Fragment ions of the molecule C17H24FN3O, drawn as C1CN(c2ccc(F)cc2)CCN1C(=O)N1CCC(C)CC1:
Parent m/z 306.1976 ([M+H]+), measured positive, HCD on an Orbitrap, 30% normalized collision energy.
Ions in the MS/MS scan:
STRONG (over 30%) at m/z 126.0909 [C7H12NO+].
MEDIUM (5 to 30%) at m/z 207.0927 [C11H12FN2O+]	83.0851 [C6H11+]	55.0540 [C4H7+].
WEAK (up to 5%) at m/z 306.1977 [C17H25FN3O+]	91.0538	84.0803 [C5H10N+].
